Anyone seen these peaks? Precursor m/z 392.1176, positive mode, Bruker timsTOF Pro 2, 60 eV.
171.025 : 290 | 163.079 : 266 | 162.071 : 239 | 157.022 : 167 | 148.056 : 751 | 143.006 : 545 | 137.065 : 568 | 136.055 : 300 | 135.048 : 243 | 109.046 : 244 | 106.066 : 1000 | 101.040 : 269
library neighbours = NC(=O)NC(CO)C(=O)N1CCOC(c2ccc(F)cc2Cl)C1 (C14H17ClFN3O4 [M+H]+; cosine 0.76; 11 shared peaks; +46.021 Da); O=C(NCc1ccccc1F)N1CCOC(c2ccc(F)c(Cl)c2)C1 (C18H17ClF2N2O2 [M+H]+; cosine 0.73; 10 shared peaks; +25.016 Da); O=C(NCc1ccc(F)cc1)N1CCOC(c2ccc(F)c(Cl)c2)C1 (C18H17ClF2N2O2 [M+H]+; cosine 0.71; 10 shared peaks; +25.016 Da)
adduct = [M+H]+
neutral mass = 391.1099
formula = C19H19ClFN3O3
fragments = 162.071 C10H9FN+; 157.022 C8H7ClF+; 148.056 C9H7FN+; 143.006 C7H5ClF+; 137.065 C8H8FN+; 136.055 C8H7FN+; 135.048 C8H6FN+; 109.046 C7H6F+
groups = amide, urea, benzene ring, morpholine, aryl fluoride, aryl chloride
smiles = NC(=O)c1ccc(CNC(=O)N2CCOC(c3ccc(F)c(Cl)c3)C2)cc1
name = N-[(4-carbamoylphenyl)methyl]-2-(3-chloro-4-fluorophenyl)morpholine-4-carboxamide
